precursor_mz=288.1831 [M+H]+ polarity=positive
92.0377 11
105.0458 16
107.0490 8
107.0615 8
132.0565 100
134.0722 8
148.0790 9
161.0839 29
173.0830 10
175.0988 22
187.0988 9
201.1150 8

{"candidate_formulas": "C12H22FN5O2 (+0.2 ppm), C7H23ClFN9 (+3.2 ppm), C9H23F2N5O3 (-3.7 ppm), C15H21N5O (+4.2 ppm), C12H25N5OS (-7.5 ppm); 10 CHNOPSFCl formulas within 10 ppm", "formula": "C15H21N5O", "smiles": "CC(=O)NCC1CCCN(c2nc(C)nc3[nH]ccc23)C1", "instrument": "Bruker timsTOF Pro 2", "collision_energy": "60 eV"}
